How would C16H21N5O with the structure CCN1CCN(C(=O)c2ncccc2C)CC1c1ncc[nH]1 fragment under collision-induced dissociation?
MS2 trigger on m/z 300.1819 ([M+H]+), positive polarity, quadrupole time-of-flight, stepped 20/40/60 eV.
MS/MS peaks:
strong: [97.0767 [C5H9N2+],112.1004 [C6H12N2+],232.1450 [C13H18N3O+]]
medium: [92.0501 [C6H6N+],111.0926 [C6H11N2+],300.1820 [C16H22N5O+]]
Collision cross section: 165.9
